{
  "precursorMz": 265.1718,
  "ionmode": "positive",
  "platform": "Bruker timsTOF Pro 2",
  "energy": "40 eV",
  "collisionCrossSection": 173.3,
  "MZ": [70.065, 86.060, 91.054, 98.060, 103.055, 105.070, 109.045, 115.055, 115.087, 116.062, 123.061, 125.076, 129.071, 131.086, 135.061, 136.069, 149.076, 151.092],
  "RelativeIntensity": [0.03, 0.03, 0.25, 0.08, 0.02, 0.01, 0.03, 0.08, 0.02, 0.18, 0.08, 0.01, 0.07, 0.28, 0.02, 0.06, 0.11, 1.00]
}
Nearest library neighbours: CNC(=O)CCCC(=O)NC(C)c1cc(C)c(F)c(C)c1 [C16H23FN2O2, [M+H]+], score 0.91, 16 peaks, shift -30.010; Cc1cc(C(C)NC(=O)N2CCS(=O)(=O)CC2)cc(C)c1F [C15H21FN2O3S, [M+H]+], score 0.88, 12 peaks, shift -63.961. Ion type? [M+H]+. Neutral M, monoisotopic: 264.1638. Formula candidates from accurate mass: C12H22F2N2O2 (-1.6 ppm), C15H21FN2O (+2.8 ppm), C15H24N2S (-5.7 ppm), C8H18F2N8 (+8.6 ppm), C10H24N4O2S (+9.6 ppm); 10 CHNOPSFCl formulas within 10 ppm. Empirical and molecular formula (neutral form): C15H21FN2O. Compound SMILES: Cc1cc(C(C)NC(=O)C2CCNC2)cc(C)c1F.
